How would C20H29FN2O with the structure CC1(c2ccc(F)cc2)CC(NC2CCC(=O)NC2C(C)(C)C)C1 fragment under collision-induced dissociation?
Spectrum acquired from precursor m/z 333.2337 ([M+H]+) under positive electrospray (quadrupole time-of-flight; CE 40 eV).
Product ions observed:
84.045=21
98.060=13
109.045=28
109.102=3
115.055=4
123.061=16
133.045=4
135.061=62
143.086=4
148.069=13
161.077=10
163.093=100
Collision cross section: 181.4
